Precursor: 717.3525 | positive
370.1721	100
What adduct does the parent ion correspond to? [2M+Na]+
Neutral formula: C16H24F3N3O2
Which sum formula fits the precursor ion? C32H48F6N6NaO4+
MS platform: Bruker timsTOF Pro 2
Collision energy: 40 eV
CCS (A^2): 257.6
